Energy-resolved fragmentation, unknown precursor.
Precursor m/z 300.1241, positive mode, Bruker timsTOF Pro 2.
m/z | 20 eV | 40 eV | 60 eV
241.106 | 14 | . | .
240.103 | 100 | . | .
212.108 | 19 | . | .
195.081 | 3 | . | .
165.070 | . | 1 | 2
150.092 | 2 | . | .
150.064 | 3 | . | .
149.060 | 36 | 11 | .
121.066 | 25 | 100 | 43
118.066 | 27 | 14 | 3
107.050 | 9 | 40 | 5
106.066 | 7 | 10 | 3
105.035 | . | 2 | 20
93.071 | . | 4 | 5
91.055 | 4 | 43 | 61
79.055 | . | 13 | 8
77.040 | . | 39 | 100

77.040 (C6H5+) becomes the base peak at high energy, while 240.103 (C15H14NO2+) holds that role at low energy.
1. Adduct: [M+H]+
2. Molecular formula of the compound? C17H17NO4
3. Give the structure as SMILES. COC(=O)C(NC(=O)COc1ccccc1)c1ccccc1
